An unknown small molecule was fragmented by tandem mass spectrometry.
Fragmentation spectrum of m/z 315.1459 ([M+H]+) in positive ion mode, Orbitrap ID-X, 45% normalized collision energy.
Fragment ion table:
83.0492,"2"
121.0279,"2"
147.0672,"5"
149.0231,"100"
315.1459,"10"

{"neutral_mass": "314.1379", "formula": "C16H18N4O3", "smiles": "CC(C)c1nnc2n1CCN(C(=O)c1ccc3c(c1)OCO3)C2", "name": "7-(2H-1,3-BENZODIOXOLE-5-CARBONYL)-3-(PROPAN-2-YL)-5H,6H,7H,8H-[1,2,4]TRIAZOLO[4,3-A]PYRAZINE"}
